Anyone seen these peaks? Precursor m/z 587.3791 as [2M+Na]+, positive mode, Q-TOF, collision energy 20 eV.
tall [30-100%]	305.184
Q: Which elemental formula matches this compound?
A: C15H26N2O3
Q: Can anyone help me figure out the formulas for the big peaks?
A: 305.184 C15H26N2NaO3+
